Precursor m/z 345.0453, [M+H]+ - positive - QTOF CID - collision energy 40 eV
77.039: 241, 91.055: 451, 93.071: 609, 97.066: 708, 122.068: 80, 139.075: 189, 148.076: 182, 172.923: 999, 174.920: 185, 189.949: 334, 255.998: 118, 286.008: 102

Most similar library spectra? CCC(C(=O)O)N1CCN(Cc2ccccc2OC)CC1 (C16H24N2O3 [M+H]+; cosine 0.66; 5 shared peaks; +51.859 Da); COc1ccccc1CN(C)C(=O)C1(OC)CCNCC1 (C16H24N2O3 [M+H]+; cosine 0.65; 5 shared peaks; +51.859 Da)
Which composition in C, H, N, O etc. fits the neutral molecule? C13H17BrN2O4
Can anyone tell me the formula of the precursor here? C13H18BrN2O4+
Note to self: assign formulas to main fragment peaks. 189.949 C5H5BrNO2+; 172.923 C5H2BrO2+; 97.066 C6H9O+; 93.071 C7H9+; 91.055 C7H7+
Moieties: amide, furan, aryl bromide
Known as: 3-[(5-bromofuran-2-yl)formamido]-3-(oxan-4-yl)propanamide
Output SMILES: NC(=O)CC(NC(=O)c1ccc(Br)o1)C1CCOCC1
